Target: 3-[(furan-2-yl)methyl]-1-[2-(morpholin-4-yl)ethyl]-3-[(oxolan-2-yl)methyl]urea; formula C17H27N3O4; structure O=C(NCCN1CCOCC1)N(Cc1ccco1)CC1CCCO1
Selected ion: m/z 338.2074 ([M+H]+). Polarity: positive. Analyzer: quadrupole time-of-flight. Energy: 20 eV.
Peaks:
peak_mz      intensity    assignment
81.0338      8            C5H5O+
114.0918     2            C6H12NO+
157.0981     55           C7H13N2O2+
182.1183     100          C10H16NO2+
251.1395     30           C13H19N2O3+
338.2080     87           C17H28N3O4+
CCS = 179.2
